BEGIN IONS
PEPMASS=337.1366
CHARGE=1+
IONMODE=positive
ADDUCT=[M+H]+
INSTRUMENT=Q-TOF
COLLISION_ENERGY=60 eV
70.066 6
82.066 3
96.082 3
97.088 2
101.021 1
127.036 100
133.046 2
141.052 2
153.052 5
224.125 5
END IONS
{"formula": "C17H18F2N2O3", "groups": "carboxylic acid, tertiary amine, benzene ring, piperidine, aryl fluoride", "smiles": "c1oc(CN2CCC(Cc3c(F)cccc3F)CC2)nc1C(=O)O"}
